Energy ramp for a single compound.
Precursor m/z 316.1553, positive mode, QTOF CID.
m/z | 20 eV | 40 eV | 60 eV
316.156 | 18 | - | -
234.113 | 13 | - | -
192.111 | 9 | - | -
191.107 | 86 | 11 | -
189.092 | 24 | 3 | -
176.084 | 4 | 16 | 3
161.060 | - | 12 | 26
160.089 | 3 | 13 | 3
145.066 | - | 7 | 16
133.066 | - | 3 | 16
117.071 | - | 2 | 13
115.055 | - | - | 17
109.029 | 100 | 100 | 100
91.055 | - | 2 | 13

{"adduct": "[M+H]+", "fragments": "234.113 C13H16NO3+; 191.107 C12H15O2+; 189.092 C12H13O2+; 176.084 C11H12O2+; 161.060 C10H9O2+; 160.089 C11H12O+; 145.066 C10H9O+; 133.066 C9H9O+", "formula": "C18H21NO4", "smiles": "COc1cc(CC2CN(C(=O)c3occc3C)C2)cc(OC)c1"}
